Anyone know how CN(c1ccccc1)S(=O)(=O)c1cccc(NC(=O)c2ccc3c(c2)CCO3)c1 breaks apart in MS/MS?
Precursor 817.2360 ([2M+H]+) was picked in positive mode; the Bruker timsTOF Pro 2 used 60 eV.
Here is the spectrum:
mz=106.065, height=8, ion=C7H8N+;
mz=107.073, height=100, ion=C7H9N+;
mz=122.059, height=3, ion=C7H8NO+;
mz=147.045, height=16, ion=C9H7O2+
